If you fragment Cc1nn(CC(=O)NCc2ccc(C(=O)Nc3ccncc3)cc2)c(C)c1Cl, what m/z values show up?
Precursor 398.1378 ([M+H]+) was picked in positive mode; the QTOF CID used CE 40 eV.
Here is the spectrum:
96.0446 43
105.0570 2 C7H7N+
118.0414 14
118.0652 7 C8H8N+
131.0492 6 C9H7O+
132.0445 15 C8H6NO+
143.0373 9 C6H8ClN2+
146.0602 49 C9H8NO+
156.0441 3 C10H6NO+
174.0552 100 C10H8NO2+
183.0921 24 C12H11N2+
211.0867 14 C13H11N2O+
304.0846 23 C15H15ClN3O2+
398.1369 4 C20H21ClN5O2+
CCS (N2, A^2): 197.6
